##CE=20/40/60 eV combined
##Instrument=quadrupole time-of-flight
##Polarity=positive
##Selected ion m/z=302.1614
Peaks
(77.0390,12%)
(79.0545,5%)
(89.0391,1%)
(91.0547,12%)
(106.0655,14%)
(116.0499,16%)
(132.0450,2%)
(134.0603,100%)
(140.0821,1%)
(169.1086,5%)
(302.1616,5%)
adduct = [M+H]+
precursor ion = C15H20N5O2+
fragments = 169.1086 C7H13N4O+; 134.0603 C8H8NO+; 116.0499 C8H6N+; 106.0655 C7H8N+; 91.0547 C7H7+; 79.0545 C6H7+; 77.0390 C6H5+
formula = C15H19N5O2
groups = amide, aniline nitrogen, benzene ring, piperidine
smiles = CNc1ccccc1C(=O)N1CCCC(c2nc(=O)[nH][nH]2)C1
